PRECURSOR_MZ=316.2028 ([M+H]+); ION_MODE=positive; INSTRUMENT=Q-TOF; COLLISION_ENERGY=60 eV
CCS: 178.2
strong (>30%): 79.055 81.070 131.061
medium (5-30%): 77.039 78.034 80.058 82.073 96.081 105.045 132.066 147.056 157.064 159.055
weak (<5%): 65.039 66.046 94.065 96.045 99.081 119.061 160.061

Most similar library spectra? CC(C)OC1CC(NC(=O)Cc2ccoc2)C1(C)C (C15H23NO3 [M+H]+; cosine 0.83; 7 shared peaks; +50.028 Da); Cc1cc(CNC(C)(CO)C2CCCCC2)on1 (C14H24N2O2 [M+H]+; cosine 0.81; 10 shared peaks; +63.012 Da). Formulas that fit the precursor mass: C11H25N9S (+0.5 ppm), C18H25N3O2 (+2.7 ppm), C8H26FN9OS (-3.1 ppm), C13H25F4N3O (+6.8 ppm); 18 CHNOPSFCl formulas within 10 ppm. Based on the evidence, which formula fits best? C18H25N3O2. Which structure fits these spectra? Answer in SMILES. CCOC1CC(N(C)Cc2cc(=O)n3ccccc3n2)C1(C)C.
